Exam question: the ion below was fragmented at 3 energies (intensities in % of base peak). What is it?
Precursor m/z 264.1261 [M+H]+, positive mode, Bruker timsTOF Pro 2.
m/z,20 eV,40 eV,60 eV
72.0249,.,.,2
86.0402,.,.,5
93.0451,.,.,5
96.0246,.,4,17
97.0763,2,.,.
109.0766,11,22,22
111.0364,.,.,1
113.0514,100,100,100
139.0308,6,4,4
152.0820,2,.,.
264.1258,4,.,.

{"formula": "C12H14FN5O", "smiles": "C(=O)(NCc1cnn(C)c1C)Nc1ccncc1F", "name": "3-[(1,5-dimethyl-1H-pyrazol-4-yl)methyl]-1-(3-fluoropyridin-4-yl)urea"}
